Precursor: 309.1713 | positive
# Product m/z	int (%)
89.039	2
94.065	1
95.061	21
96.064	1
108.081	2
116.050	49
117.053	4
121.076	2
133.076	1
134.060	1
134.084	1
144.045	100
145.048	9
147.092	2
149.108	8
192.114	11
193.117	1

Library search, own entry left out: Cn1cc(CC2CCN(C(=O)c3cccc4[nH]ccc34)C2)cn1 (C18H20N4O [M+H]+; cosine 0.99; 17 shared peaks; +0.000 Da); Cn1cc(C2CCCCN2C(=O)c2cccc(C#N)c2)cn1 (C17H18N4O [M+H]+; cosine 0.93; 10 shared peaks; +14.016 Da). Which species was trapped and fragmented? [M+NH4]+. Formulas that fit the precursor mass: C12H22ClF4N (-0.7 ppm), C15H18FN3O2 (-2.9 ppm), C10H21N5O3S (+3.3 ppm), C12H19F2N3O3 (-6.8 ppm); 20 CHNOPSFCl formulas within 10 ppm. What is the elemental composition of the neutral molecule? C15H18FN3O2. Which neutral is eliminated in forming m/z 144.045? C6H16FN3O. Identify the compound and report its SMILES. O=C(N)CN(Cc1ccc(-c2ncco2)cc1F)C(C)C. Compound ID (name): 2-({[2-fluoro-4-(1,3-oxazol-2-yl)phenyl]methyl}(propan-2-yl)amino)acetamide. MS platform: Bruker timsTOF Pro 2. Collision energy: 40 eV. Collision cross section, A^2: 172.8.
